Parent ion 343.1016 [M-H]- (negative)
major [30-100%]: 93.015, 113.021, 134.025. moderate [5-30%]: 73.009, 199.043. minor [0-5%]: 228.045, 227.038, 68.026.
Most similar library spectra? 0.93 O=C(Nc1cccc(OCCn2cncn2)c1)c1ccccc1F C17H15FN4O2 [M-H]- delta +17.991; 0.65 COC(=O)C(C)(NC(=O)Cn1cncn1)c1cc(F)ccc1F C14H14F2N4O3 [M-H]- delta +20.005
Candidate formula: C17H14F2N4O2
Candidate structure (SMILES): O=C(Nc1cccc(OCCn2cncn2)c1)c1ccc(F)cc1F
Instrument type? Bruker timsTOF Pro 2
Collision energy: 40 eV
CCS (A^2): 178.8
